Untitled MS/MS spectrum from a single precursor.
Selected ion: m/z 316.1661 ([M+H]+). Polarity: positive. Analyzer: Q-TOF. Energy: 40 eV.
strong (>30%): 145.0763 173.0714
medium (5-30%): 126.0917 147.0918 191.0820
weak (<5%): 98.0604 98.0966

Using [M+H]+, the arithmetic 316.1661 - 1.0073 gives 315.1588 Da for M.
Within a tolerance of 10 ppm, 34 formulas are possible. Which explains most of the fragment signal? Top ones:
C8H23FN7O3P +1.3 ppm, 100%
C17H21N3O3 +1.7 ppm, 100%
C15H26NO4P -3.6 ppm, 100%
C13H25F3NO2P +4.2 ppm, 100%
Tied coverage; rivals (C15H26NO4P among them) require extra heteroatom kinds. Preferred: C17H21N3O3, +1.7 ppm, RDBE 9.
Product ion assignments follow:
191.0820 C10H11N2O2+, loss of C7H11NO
173.0714 C10H9N2O+, loss of C7H13NO2
147.0918 C9H11N2+, loss of C8H11NO3
145.0763 C9H9N2+, loss of C8H13NO3
126.0917 C7H12NO+, loss of C10H10N2O2
Substructure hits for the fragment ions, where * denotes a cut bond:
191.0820 *OC(=O)c1ccc2c(c1)nc(C)n2C
173.0714 *C(=O)c1ccc2c(c1)nc(C)n2C
147.0918 *c1ccc2c(c1)nc(C)n2C
145.0763 *c1ccc2c(c1)nc(C)n2C
Structure: N1(CC)CC(COC(=O)c2ccc3c(c2)nc(C)n3C)CC1=O (C17H21N3O3).
